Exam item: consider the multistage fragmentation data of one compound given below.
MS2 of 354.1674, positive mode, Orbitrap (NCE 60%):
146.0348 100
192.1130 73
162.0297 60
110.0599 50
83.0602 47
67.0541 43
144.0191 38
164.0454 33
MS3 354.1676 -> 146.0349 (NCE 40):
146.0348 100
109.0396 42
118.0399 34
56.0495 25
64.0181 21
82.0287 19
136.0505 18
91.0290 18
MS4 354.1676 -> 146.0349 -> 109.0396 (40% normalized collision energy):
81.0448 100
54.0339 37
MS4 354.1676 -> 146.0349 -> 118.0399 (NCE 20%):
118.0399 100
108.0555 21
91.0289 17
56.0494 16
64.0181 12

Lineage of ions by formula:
C17H20N7O2+ -(C10H16N4O)-> C7H4N3O+ -(CO)-> C6H4N3+
Adduct	[M+H]+
Formula	C17H19N7O2
Smiles	Cc1cnn(C2CCCN(C(=O)c3ccnc4c(C(N)=O)cnn34)C2)c1
